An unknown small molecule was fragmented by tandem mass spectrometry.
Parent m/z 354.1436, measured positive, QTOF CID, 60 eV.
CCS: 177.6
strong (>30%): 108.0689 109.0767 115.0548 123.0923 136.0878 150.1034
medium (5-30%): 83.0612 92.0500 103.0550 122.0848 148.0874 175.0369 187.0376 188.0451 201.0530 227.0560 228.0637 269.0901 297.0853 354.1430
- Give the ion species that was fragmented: [M+H]+
- Suggest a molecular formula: C17H18F3N3O2
- Anyone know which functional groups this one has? aniline nitrogen; benzene ring; morpholine; pyrimidine; trifluoromethyl
- Structural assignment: Cc1cc(N2CCOC(c3cccc(OC(F)(F)F)c3)C2)nc(C)n1
